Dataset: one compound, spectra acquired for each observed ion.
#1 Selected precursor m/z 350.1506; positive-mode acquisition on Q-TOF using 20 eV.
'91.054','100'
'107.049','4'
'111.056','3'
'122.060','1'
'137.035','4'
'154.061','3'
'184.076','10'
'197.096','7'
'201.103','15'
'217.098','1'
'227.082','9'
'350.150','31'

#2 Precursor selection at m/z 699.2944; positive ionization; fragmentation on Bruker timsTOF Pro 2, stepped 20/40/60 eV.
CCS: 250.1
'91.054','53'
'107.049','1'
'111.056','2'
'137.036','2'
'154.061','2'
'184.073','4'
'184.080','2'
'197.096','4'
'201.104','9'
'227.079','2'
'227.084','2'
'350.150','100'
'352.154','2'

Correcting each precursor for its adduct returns 349.1433 from 350.1506 as [M+H]+, 349.1436 from 699.2944 as [2M+H]+.
What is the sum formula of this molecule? C20H19N3O3. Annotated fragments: from the [M+H]+ precursor, 227.082 C13H11N2O2+; 201.103 C12H13N2O+; 184.076 C12H10NO+; 107.049 C7H7O+; 91.054 C7H7+. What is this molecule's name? 1-[6-(benzyloxy)pyridin-3-yl]-3-[(3-hydroxyphenyl)methyl]urea. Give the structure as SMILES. O=C(NCc1cccc(O)c1)Nc1ccc(OCc2ccccc2)nc1.
